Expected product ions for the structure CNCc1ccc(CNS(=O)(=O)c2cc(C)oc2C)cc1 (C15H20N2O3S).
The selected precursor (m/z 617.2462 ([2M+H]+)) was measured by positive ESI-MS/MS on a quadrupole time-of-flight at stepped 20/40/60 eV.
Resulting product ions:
Major (above 30% of base peak): 159.0121,309.1259. Moderate (5-30%): 91.0555,105.0695,118.0635,120.0803,159.0081. Minor (below 5%): 111.0423,120.0831.
CCS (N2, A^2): 242.5
